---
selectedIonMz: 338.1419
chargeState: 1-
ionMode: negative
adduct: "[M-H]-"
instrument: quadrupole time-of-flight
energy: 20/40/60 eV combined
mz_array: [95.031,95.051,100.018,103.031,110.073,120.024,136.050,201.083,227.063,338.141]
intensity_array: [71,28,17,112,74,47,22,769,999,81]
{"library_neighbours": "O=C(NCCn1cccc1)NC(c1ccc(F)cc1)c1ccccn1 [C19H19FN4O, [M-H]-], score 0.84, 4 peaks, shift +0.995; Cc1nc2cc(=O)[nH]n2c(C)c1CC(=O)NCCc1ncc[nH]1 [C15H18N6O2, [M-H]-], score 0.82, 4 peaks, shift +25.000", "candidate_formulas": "C18H18FN5O (-1.1 ppm), C13H18F5N5 (+2.8 ppm), C15H24F3NO2S (+3.5 ppm), C11H23FN5O4P (+5.9 ppm); 41 CHNOPSFCl formulas within 10 ppm", "formula": "C18H18FN5O", "fragments": "227.063 C13H8FN2O-; 201.083 C12H10FN2-; 120.024 C7H3FN-; 110.073 C5H8N3-; 103.031 C6H3N2-; 95.031 C6H4F-", "groups": "urea, benzene ring, pyridine, pyrazole, aryl fluoride", "smiles": "Cc1nn(C)cc1NC(=O)NC(c1cccc(F)c1)c1ccccn1"}
